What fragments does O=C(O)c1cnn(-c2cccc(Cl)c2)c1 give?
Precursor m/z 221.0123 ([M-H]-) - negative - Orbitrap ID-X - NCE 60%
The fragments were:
big peaks at m/z 126.0113,150.0113.
mid-size peaks at m/z 50.0032,65.0141,90.0345,100.9910,114.0346,177.0222.
